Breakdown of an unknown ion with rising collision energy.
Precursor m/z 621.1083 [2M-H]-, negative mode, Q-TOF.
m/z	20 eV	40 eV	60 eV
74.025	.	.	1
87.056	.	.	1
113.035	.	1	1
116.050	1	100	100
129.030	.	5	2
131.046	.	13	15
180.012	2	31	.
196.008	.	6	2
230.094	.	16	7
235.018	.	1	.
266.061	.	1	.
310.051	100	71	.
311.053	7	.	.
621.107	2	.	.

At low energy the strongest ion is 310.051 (C12H12N3O5S-), but at high energy 116.050 (C8H6N-) outgrows it.
Which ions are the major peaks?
310.051 C12H12N3O5S-; 180.012 C8H6NO2S-; 131.046 C4H7N2O3-; 116.050 C8H6N-
Top-ranked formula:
C12H13N3O5S
Candidate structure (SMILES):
N#Cc1ccc(CS(=O)(=O)NCC(=O)NCC(=O)O)cc1
